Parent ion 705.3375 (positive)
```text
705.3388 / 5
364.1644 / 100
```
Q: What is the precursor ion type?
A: [2M+Na]+
Q: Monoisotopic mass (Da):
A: 341.1739
Q: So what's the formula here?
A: C19H23N3O3
Q: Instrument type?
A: Bruker timsTOF Pro 2
Q: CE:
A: 20 eV
Q: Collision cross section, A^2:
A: 266.0
